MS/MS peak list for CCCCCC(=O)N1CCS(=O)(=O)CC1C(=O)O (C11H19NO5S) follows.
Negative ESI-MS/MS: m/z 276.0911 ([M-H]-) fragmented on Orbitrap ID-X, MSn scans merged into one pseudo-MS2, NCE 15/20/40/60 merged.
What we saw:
mz_values: [40.0191, 42.0348, 57.0344, 97.0658, 113.0971, 140.1078, 232.1008, 276.0906]
intensity_values: [43, 39, 141, 249, 473, 999, 293, 45]
ion: ["C2H2N-", "C2H4N-", "C3H5O-", "C6H9O-", "C7H13O-", "C8H14NO-", "C10H18NO3S-", "C11H18NO5S-"]
